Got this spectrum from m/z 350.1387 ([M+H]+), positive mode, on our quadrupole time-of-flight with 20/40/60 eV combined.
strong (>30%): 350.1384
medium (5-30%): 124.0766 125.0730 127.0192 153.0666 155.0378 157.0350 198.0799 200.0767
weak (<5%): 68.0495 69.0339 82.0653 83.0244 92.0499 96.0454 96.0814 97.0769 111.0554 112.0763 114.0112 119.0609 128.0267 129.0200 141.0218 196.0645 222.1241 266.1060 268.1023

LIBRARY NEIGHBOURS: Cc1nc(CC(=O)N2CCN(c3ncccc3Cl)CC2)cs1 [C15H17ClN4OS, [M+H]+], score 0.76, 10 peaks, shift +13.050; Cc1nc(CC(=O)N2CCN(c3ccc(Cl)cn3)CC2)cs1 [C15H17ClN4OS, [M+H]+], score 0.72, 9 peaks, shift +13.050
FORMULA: C16H20ClN5O2
SMILES: Cc1noc(CCCC(=O)N2CCN(c3ccncc3Cl)CC2)n1
